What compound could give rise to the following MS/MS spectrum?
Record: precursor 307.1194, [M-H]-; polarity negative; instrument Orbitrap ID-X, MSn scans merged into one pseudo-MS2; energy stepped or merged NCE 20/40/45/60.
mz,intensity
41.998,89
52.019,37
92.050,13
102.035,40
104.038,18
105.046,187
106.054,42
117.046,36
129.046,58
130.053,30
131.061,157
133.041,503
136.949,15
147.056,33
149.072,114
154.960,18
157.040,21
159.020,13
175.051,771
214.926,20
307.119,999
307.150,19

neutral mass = 308.1273
precursor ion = C17H15N4O2-
fragments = 175.051 C9H7N2O2-, 149.072 C8H9N2O-, 133.041 C7H5N2O-, 131.061 C8H7N2-, 105.046 C6H5N2-
diagnostic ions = 41.998 = cyanate
formula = C17H16N4O2
rdbe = 12
groups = amide; benzene ring; imidazole
smiles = c1(NC(=O)c2cccc3ncn(C)c23)ccc(NC(C)=O)cc1
